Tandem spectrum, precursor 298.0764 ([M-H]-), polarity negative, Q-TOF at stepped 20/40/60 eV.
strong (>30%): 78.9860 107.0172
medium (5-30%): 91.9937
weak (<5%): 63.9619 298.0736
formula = C13H17NO5S
smiles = O1CCOc2cc(CNC(=O)C(C)S(C)(=O)=O)ccc21
name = N-[(2,3-dihydro-1,4-benzodioxin-6-yl)methyl]-2-methanesulfonylpropanamide
